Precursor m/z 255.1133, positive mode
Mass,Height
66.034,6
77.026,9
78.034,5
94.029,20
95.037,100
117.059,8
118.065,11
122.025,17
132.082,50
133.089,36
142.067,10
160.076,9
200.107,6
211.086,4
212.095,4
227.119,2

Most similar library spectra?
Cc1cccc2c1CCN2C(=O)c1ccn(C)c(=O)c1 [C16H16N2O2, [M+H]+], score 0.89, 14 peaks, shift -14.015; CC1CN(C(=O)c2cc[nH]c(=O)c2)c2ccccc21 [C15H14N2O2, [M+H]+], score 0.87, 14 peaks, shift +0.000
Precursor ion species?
[M+H]+
Formulas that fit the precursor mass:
C8H14N8S (-0.7 ppm), C7H16ClFN6O (+0.8 ppm), C15H14N2O2 (+2.0 ppm), C9H16F2N2O4 (-7.0 ppm), C8H11FN8O (+8.0 ppm); 19 CHNOPSFCl formulas within 10 ppm
Molecular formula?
C15H14N2O2
What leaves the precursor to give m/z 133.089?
C6H4NO2
What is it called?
4-(4-methyl-2,3-dihydro-1H-indole-1-carbonyl)-1,2-dihydropyridin-2-one
Annotation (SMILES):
Cc1cccc2c1CCN2C(=O)c1cc[nH]c(=O)c1
Which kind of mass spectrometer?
Bruker timsTOF Pro 2
Which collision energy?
40 eV
Collision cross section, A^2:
164.1
